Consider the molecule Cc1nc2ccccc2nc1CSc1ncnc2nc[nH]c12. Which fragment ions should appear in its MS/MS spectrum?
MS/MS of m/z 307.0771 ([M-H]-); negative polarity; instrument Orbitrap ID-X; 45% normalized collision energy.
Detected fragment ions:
150.001	100	C5H2N4S-
151.008	58	C5H3N4S-
259.074	10
175.034	5	C9H7N2S-
273.090	3
